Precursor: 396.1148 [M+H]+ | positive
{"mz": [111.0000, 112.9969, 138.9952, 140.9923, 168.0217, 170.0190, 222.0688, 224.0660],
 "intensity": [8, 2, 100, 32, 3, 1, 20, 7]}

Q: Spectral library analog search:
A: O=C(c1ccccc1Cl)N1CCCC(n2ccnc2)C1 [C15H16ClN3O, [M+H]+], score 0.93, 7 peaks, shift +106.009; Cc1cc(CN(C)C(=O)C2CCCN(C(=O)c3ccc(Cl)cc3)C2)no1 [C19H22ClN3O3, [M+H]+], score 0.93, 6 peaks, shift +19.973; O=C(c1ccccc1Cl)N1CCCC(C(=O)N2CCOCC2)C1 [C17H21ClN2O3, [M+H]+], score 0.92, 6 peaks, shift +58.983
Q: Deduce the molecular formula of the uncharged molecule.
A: C18H22ClN3O3S
Q: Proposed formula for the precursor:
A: C18H23ClN3O3S+
Q: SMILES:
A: c1(C(=O)N2CCCC(S(=O)(=O)N3CCC(C#N)CC3)C2)cccc(Cl)c1
Q: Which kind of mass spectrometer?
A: Bruker timsTOF Pro 2
Q: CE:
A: 40 eV
Q: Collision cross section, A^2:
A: 192.2
